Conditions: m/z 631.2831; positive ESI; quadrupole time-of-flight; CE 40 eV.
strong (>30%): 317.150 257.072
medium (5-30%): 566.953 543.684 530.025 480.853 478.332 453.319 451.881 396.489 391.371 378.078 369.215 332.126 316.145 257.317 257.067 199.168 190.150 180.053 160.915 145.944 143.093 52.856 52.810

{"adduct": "[2M+H]+", "formula": "C17H18FN3O2", "smiles": "Cc1ccc(NC(=O)c2cncc(F)c2)cc1C(=O)NC(C)C"}
